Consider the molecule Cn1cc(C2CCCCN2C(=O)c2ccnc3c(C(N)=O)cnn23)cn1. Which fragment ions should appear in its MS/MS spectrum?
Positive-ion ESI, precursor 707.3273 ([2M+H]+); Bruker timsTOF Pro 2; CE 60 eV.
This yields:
337.140 999 C17H17N6O2+
202.097 165
192.112 138 C10H14N3O+
149.107 93 C9H13N2+
146.036 221 C7H4N3O+
